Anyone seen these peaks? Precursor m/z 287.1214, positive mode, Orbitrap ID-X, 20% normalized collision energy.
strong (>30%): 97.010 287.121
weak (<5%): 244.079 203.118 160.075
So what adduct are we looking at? [M+H]+
Monoisotopic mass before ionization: 286.1140
Give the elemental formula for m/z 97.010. C5H5S+
So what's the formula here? C16H18N2OS
Which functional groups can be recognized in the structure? tertiary amine; pyridine; piperidine; thiophene
Predicted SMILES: O=c1cccc2n1CC1CC2CN(Cc2cccs2)C1
